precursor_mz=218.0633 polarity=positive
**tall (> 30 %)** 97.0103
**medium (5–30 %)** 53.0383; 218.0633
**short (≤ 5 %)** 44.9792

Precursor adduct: [M+H-H2O]+
What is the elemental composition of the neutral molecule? C12H13NO2S
Structural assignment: Cc1cc(C(=O)O)c(C)n1Cc1cccs1
Which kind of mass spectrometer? Orbitrap ID-X
CE: merged NCE 20/60
